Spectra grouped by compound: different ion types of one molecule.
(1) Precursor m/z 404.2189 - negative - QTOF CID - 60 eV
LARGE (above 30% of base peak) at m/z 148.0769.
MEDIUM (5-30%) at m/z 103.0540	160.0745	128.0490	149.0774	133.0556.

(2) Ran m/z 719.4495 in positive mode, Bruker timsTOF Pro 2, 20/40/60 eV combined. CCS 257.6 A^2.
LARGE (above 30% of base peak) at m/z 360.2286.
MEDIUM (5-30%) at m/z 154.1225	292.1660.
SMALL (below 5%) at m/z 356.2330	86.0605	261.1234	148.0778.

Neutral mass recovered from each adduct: 359.2207 from 404.2189 as [M+HCOO]-; 359.2211 from 719.4495 as [2M+H]+.
Formula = C20H29N3O3
Fragments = from the [M+HCOO]- precursor, 148.0769 C9H10NO-; 128.0490 C9H6N-; 103.0540 C8H7-
Smiles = CNC(=O)c1cccc(CCNC(=O)C2COCCN2C2CCCC2)c1
